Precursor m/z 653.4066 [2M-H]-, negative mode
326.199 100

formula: C18H25N5O
precursor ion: C36H49N10O2-
rdbe: 9
instrument: Bruker timsTOF Pro 2
collision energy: 60 eV
ccs: 266.7
